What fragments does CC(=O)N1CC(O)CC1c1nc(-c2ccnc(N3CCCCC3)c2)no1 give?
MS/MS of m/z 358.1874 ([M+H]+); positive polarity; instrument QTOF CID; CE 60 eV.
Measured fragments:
abundant (over 30%): 132.0561 [C7H6N3+] 186.1031 188.1185
less abundant (5 to 30%): 86.0603 [C4H8NO+] 103.0293 [C6H3N2+] 105.0450 [C6H5N2+] 120.0561 [C6H6N3+] 158.0718 [C9H8N3+] 175.0619 [C8H7N4O+]
low abundance (up to 5%): 68.0497 [C4H6N+] 69.0700 [C5H9+] 129.0662 146.0716 [C8H8N3+] 148.0503 [C7H6N3O+] 204.1131 229.1084 [C12H13N4O+] 231.1234 [C12H15N4O+]
Ion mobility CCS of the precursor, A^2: 193.7
